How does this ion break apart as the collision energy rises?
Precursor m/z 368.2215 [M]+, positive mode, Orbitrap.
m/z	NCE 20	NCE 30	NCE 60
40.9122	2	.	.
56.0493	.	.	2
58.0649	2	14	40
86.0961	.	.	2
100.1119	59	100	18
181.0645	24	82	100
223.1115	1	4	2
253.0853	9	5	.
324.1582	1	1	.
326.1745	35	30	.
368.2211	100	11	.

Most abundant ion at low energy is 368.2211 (C23H30NO3+); at high energy it is 181.0645 (C13H9O+).
Give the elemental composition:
C23H30NO3+
Identify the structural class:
Benzopyrans / 1-benzopyrans
Putative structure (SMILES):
C(C[N+](C)(C(C)C)C(C)C)OC(=O)C1c2ccccc2Oc2ccccc21
Identify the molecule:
propantheline
